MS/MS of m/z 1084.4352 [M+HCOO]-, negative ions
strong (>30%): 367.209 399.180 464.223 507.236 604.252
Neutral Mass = 1039.4368
Formula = C46H65N13O11S2
Rdbe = 21
Name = Felypressin
Smiles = C1(N)CSSCC(C(=O)N2CCCC2C(=O)NC(CCCCN)C(=O)NCC(N)=O)NC(=O)C(CC(N)=O)NC(=O)C(CCC(N)=O)NC(=O)C(Cc2ccccc2)NC(=O)C(Cc2ccccc2)NC1=O
Instrument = Orbitrap ID-X
Collision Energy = NCE 20
